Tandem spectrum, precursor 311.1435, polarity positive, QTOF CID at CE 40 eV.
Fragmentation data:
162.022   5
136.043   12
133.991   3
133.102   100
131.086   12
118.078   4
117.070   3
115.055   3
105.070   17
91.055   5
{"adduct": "[M+H]+", "candidate_formulas": "C12H23FN2O4S (-0.1 ppm), C12H20F6O2 (-1.7 ppm), C13H27O4PS (-1.8 ppm), C15H22N2O3S (+3.6 ppm); 37 CHNOPSFCl formulas within 10 ppm", "formula": "C15H22N2O3S", "fragments": "136.043 C4H10NO2S+, 133.102 C10H13+, 131.086 C10H11+, 105.070 C8H9+, 91.055 C7H7+", "groups": "sulfone, urea, benzene ring", "smiles": "Cc1ccc(C)c(C(C)NC(=O)N2CCS(=O)(=O)CC2)c1"}
